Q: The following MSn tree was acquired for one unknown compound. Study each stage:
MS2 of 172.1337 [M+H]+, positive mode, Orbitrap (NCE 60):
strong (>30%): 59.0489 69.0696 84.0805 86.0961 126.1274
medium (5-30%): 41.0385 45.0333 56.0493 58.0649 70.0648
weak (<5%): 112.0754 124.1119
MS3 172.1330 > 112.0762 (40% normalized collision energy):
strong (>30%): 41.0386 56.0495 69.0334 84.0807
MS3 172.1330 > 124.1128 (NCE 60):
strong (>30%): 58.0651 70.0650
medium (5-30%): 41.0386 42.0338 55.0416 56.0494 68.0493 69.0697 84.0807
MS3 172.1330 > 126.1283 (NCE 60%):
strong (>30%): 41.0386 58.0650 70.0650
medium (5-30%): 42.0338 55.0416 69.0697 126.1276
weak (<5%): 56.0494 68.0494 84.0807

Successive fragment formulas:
C9H18NO2+ -(C3H8O)-> C6H10NO+
C9H18NO2+ -(CH4O2)-> C8H14N+
C9H18NO2+ -(CH2O2)-> C8H16N+
{"formula": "C9H17NO2", "class": "Organic acids and derivatives > Carboxylic acids and derivatives", "smiles": "C1CCCCN1C(C)(C)C(=O)O"}
